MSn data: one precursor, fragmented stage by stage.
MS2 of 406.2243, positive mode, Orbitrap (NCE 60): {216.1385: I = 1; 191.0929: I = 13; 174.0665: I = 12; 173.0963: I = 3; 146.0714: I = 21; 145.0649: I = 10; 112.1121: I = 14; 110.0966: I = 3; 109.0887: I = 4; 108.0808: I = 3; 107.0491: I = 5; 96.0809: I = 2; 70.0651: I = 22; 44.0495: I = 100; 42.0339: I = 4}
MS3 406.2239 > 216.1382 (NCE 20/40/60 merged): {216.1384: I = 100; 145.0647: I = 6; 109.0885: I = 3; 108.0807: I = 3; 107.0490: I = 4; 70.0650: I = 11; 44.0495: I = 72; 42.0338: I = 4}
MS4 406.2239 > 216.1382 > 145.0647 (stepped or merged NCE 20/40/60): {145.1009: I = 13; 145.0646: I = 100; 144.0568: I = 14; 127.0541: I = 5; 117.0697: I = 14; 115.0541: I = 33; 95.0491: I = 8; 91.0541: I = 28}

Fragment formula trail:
C23H28N5O2+ -(C9H10N4O)-> C14H18NO+ -(C4H9N)-> C10H9O+
Identify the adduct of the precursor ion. [M+H]+. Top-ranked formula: C23H27N5O2. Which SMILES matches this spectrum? Cc1cc(C(=O)NC2CC3(CCN(C)CC3)Oc3ccccc32)c2c(C)[nH]nc2n1.
